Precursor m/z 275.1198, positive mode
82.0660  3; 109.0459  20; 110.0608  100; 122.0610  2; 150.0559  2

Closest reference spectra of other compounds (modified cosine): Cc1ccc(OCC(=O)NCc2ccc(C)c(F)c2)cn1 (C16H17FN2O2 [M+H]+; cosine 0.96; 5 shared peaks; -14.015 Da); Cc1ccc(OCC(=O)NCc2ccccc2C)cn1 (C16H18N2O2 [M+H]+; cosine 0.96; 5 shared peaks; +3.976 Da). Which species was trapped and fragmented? [M+H]+. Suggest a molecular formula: C15H15FN2O2. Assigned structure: Cc1ccc(OCC(=O)NCc2ccccc2F)cn1. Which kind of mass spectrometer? Bruker timsTOF Pro 2. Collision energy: 40 eV. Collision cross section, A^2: 163.4.
